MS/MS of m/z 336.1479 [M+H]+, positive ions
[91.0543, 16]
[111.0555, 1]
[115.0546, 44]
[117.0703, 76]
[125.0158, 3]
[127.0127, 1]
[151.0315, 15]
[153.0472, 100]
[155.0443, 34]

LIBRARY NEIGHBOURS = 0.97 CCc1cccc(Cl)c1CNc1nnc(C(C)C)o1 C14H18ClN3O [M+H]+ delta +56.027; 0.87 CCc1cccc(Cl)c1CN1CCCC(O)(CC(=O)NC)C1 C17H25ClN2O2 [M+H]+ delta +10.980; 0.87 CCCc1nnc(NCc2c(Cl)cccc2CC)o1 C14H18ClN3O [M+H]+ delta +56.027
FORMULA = C17H22ClN3O2
RDBE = 8
SMILES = C1C(C)OC(c2nnc(C)o2)CN1Cc1c(Cl)cccc1CC
NAME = (2R,6R)-4-[(2-chloro-6-ethylphenyl)methyl]-2-methyl-6-(5-methyl-1,3,4-oxadiazol-2-yl)morpholine
INSTRUMENT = Bruker timsTOF Pro 2
COLLISION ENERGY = 40 eV
CCS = 181.2
